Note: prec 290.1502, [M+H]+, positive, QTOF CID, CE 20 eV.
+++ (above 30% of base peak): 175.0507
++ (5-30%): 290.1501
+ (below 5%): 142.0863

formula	C15H19N3O3
rdbe	8
smiles	CC1CN(C(=O)c2ccc3c(c2)[nH]c(=O)n3C)CC(C)O1
name	5-[(2R,6S)-2,6-dimethylmorpholine-4-carbonyl]-1-methyl-2,3-dihydro-1H-1,3-benzodiazol-2-one
